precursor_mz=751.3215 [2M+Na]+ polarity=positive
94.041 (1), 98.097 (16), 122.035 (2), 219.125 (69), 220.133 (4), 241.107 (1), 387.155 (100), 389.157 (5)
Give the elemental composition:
C19H20N6O2
Assign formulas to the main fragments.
387.155 C19H20N6NaO2+; 219.125 C11H15N4O+; 98.097 C6H12N+
Identify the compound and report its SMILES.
Nc1nccnc1C(=O)N1CCCCCC1c1noc(-c2ccccc2)n1
Instrument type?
Bruker timsTOF Pro 2
CE:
60 eV
Collision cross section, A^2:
267.3
